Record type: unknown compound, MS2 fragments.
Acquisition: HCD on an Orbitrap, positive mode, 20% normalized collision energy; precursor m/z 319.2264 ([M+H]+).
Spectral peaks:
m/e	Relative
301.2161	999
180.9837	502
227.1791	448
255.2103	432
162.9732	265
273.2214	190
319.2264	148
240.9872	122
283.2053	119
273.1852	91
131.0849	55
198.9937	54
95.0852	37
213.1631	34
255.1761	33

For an [M+H]+ ion, the uncharged species has mass 319.2264 - 1.0073 = 318.2191 Da.
Neutral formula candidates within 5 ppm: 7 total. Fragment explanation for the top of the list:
C20H30O3 -1.2 ppm, 68%
C15H31ClN4O +1.5 ppm, 33%
C14H31N4O2P +2.1 ppm, 51%
C13H30N6OS -3.3 ppm, 34%
C17H31FO4 -4.8 ppm, 52%
Looks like C20H30O3 is the answer: fragments fit, -1.2 ppm, RDBE 6.
Main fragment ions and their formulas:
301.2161 C20H29O2+, loss of water (H2O)
283.2053 C20H27O+, loss of two waters (H4O2)
273.2214 C19H29O+, loss of formic acid (or H2O + CO) (CH2O2)
273.1852 C18H25O2+, loss of C2H6O
255.2103 C19H27+, loss of CH4O3
227.1791 C17H23+, loss of C3H8O3
213.1631 C16H21+, loss of C4H10O3
131.0849 C10H11+, loss of C10H20O3
95.0852 C7H11+, loss of C13H20O3
Explained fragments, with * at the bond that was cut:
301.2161 *C1(C)CC23CCC4C5(C)CCCC4(COC5=O)C2CCC1C3
273.2214 *CC12CCCC(*)(C)C1CCC13CC(CCC12)C(C)(O)C3
273.1852 *CC12CCC3C4(C)CCCC3(COC4=O)C1CCC(*)C2
Taken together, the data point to Tripterifordin (C20H30O3; CC1(O)CC23CCC4C5(C)CCCC4(COC5=O)C2CCC1C3).
Why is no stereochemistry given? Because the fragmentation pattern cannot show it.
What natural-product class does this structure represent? Terpenoids / Diterpenoids
Known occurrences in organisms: Tripterygium wilfordii
